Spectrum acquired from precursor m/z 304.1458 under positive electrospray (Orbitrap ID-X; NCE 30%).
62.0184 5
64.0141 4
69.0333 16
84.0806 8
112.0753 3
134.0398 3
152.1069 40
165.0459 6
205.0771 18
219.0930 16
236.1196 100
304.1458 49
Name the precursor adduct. [M+H]+. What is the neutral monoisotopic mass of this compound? 303.1383. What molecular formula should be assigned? C16H18FN3O2. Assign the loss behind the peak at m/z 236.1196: C4H4O. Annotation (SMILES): CN(CC1CN(c2nc3ccc(F)cc3o2)C1)C(=O)C1CC1.
